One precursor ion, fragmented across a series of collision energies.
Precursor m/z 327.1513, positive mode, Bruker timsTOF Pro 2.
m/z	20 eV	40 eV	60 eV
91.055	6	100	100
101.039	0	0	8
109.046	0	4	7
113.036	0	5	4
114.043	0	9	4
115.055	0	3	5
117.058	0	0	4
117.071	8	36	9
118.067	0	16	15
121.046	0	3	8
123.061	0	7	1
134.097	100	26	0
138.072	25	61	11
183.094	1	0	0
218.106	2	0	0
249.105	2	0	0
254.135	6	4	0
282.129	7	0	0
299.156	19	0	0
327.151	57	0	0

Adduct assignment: [M+H]+. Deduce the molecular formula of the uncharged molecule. C19H19FN2O2. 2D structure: O=C1NC(Cc2cccc(F)c2)C(=O)NC1CCc1ccccc1.
